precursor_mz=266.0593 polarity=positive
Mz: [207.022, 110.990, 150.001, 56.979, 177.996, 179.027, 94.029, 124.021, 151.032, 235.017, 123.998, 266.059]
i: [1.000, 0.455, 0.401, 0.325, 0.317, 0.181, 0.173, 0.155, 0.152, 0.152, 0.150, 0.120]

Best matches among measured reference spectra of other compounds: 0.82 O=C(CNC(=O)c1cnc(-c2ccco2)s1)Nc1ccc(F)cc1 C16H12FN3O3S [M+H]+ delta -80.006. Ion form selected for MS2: [M+H]+. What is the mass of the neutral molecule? 265.0521. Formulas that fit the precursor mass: C11H11N3O3S (-0.3 ppm), C10H13ClFNO4 (+1.2 ppm), C14H7F4N (+2.1 ppm), C11H9ClFN5 (-3.9 ppm), C8H12FN3O4S (-4.6 ppm); 20 CHNOPSFCl formulas within 5 ppm. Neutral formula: C11H11N3O3S. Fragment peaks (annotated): 235.017 C10H7N2O3S+; 207.022 C9H7N2O2S+; 179.027 C8H7N2OS+; 177.996 C8H4NO2S+; 151.032 C7H7N2S+; 150.001 C7H4NOS+; 124.021 C6H6NS+. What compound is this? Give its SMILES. CNC(=O)CNC(=O)c1cnc(-c2ccco2)s1. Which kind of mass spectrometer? Orbitrap ID-X, MSn scans merged into one pseudo-MS2. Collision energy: merged NCE 20/30/40/60.
